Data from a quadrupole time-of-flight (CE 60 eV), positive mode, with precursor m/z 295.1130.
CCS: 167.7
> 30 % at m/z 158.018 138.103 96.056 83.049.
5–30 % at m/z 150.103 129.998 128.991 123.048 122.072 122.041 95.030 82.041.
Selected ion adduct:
[M+H]+
Write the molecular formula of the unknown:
C14H16ClFN4
Which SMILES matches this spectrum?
c1cc(F)c(Cl)cc1NCc1nnc2n1CCCCC2
Compound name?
3-chloro-4-fluoro-N-({5H,6H,7H,8H,9H-[1,2,4]triazolo[4,3-a]azepin-3-yl}methyl)aniline
